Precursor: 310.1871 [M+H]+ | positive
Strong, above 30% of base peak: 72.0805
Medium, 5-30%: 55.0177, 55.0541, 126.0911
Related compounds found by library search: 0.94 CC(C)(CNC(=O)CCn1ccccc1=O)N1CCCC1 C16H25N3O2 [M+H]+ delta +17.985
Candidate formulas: C12H25F2N5S (-0.2 ppm), C14H23N5O3 (-0.9 ppm), C11H24FN5O4 (-4.6 ppm); 7 CHNOPSFCl formulas within 5 ppm
Formula: C14H23N5O3
rdbe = 6
Can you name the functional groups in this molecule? amide; tertiary amine; nitro; pyrrolidine; pyrazole
Translate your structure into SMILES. CC(C)(CNC(=O)CCn1cc([N+](=O)[O-])cn1)N1CCCC1
Instrument: Orbitrap ID-X
Which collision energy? 60% (normalized)
